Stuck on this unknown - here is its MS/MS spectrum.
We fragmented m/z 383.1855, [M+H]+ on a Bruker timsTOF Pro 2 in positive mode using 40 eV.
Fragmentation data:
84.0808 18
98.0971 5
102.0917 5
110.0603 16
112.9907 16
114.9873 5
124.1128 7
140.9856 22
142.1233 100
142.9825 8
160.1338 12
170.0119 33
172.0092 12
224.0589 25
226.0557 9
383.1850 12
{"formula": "C18H27ClN4O3", "smiles": "CC1CN(CCOC2CCN(C(=O)c3ncncc3Cl)CC2)CC(C)O1"}
